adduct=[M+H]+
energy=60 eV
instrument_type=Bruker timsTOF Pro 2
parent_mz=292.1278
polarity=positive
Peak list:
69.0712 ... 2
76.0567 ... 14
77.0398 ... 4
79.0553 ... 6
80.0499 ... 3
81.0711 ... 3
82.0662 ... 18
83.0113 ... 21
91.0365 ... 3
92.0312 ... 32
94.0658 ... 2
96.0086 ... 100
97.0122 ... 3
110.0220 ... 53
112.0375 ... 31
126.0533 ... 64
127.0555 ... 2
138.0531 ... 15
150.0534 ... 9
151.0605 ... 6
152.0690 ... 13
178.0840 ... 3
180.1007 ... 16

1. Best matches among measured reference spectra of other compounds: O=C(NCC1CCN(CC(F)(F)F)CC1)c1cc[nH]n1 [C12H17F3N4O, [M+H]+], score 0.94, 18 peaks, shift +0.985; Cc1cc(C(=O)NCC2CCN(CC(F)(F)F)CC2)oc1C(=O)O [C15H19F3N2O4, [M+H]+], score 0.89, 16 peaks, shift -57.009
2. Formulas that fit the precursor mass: C12H16F3N3O2 (+3.6 ppm), C10H13N9O2 (+4.5 ppm), C15H13N7 (-9.3 ppm); 23 CHNOPSFCl formulas within 10 ppm
3. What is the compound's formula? C12H16F3N3O2
4. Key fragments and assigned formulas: 180.1007 C8H13F3N+, 126.0533 C4H7F3N+, 112.0375 C3H5F3N+, 110.0220 C3H3F3N+, 96.0086 C4H2NO2+, 92.0312 C3H4F2N+, 83.0113 C2H2F3+, 82.0662 C5H8N+
5. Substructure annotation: amide, tertiary amine, piperidine, trifluoromethyl
6. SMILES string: C1(CNC(=O)c2ccon2)CCN(CC(F)(F)F)CC1
